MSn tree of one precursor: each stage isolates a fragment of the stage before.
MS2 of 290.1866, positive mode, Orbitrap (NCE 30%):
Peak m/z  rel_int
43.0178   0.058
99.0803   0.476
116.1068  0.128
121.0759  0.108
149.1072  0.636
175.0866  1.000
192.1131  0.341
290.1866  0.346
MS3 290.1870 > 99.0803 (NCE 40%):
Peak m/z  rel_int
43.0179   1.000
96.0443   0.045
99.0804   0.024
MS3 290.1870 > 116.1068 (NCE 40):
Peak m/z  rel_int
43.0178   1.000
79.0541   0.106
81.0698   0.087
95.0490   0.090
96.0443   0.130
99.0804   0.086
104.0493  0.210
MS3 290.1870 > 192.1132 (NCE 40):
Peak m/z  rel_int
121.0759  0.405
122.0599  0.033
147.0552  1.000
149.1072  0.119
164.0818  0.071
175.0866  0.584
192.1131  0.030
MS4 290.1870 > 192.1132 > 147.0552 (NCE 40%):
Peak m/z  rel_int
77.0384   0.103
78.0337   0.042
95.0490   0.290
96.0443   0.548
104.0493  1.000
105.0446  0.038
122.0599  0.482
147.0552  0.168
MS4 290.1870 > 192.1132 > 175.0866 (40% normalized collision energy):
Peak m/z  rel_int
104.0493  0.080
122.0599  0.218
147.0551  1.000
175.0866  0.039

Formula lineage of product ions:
C16H24N3O2+ -(C10H13N3O)-> C6H11O+
C16H24N3O2+ -(C10H10N2O)-> C6H14NO+
C16H24N3O2+ -(C6H10O)-> C10H14N3O+ -(C2H7N)-> C8H7N2O+
C16H24N3O2+ -(C6H10O)-> C10H14N3O+ -(H3N)-> C10H11N2O+
How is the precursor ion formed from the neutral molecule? [M+H]+. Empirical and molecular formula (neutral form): C16H23N3O2. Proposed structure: c1nc(NC(=O)NC2(C)CCOC2C)ccc1C1CCC1. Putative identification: 1-(5-cyclobutylpyridin-2-yl)-3-(2,3-dimethyloxolan-3-yl)urea.
